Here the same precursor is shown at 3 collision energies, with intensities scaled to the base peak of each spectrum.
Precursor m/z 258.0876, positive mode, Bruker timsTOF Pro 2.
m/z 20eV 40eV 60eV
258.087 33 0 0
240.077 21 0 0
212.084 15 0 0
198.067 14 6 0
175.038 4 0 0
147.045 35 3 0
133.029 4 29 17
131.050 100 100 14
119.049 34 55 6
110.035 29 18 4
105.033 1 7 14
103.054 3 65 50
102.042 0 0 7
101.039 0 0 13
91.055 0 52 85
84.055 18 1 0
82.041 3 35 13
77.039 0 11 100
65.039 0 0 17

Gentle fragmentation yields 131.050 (C9H7O+) as the main ion, while stronger fragmentation makes 77.039 (C6H5+) the main ion.
Q: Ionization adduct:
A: [M+H]+
Q: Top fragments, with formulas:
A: 240.077 C13H10N3O2+, 212.084 C12H10N3O+, 198.067 C11H8N3O+, 147.045 C9H7O2+, 133.029 C8H5O2+, 131.050 C9H7O+, 119.049 C8H7O+, 110.035 C4H4N3O+
Q: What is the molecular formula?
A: C13H11N3O3
Q: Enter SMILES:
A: c1(NC(=O)C2Cc3ccccc3C(=O)O2)cn[nH]c1
